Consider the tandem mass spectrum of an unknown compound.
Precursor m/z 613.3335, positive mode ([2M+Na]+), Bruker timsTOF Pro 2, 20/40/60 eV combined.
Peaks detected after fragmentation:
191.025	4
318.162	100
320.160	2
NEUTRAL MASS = 295.1718
PRECURSOR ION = C30H50N6NaO2S2+
FRAGMENTS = 318.162 C15H25N3NaOS+; 191.025 C7H8N2NaOS+
FORMULA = C15H25N3OS
SMILES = n1c(C(C)NC(=O)N(C)C2CCC(C)CC2)csc1C
